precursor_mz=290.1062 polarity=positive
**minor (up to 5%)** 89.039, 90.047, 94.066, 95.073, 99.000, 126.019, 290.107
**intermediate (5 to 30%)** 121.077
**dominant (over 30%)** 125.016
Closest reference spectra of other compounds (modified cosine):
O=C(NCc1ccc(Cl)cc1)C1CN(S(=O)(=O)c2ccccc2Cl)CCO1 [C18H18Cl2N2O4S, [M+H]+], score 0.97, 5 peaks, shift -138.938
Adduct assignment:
[M+H]+
Formulas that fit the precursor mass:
C10H13F2N5O3 (+1.0 ppm), C15H16ClN3O (+2.5 ppm), C10H16FN5O2S (-6.7 ppm), C8H19NO10 (-6.8 ppm), C10H16ClF4N3 (+7.0 ppm); 34 CHNOPSFCl formulas within 10 ppm
Molecular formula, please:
C15H16ClN3O
Fragment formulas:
125.016 C7H6Cl+, 121.077 C7H9N2+, 89.039 C7H5+
Which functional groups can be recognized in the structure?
amide; benzene ring; pyrazole; aryl chloride
Assigned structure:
O=C(NCc1ccc(Cl)cc1)C1CCCc2[nH]ncc21
MS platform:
Bruker timsTOF Pro 2
Collision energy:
40 eV
CCS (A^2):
177.6
